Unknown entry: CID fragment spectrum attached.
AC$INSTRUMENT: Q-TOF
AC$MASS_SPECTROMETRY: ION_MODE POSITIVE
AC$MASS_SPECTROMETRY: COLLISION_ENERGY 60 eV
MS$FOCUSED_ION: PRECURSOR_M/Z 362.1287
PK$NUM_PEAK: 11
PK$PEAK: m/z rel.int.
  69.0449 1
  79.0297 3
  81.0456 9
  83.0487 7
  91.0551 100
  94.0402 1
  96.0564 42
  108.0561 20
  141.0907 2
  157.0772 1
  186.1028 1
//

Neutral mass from [M+H]+: 362.1287 - 1.0073 = 361.1214 Da.
Elemental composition C16H19N5O3S (+1.6 ppm, RDBE 10), picked from 88 formulas within 10 ppm.
Taking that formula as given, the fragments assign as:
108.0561 C5H6N3+, loss of C11H14N2O3S
96.0564 C4H6N3+, loss of C12H14N2O3S
91.0551 C7H7+, loss of C9H13N5O3S; benzyl/tropylium
81.0456 C4H5N2+, loss of C12H15N3O3S
Annotation: COCCn1ccc(NS(=O)(=O)c2cnn(Cc3ccccc3)c2)n1, C16H19N5O3S
